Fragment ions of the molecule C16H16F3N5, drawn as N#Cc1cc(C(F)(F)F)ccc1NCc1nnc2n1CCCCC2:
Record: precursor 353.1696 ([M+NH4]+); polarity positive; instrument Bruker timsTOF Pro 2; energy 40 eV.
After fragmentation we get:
84.0808:18
112.0760:100 [C4H8N4+]
127.0357:73 [C7H5F2+]
129.1026:19
155.0306:62
